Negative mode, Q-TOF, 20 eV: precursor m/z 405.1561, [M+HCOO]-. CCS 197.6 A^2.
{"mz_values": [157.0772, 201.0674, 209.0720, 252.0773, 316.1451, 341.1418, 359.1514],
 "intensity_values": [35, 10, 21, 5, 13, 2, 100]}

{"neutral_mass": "360.1586", "precursor_ion": "C22H21N4O4-", "fragments": "359.1514 C21H19N4O2-, 316.1451 C20H18N3O-, 209.0720 C13H9N2O-, 201.0674 C11H9N2O2-, 157.0772 C10H9N2-", "neutral_losses": "CH2O2 (formic acid from the adduct) to 359.1514", "formula": "C21H20N4O2", "rdbe": "14", "smiles": "Cc1ccccc1-n1cc(C(=O)N2Cc3ccccc3CC2C(N)=O)cn1"}
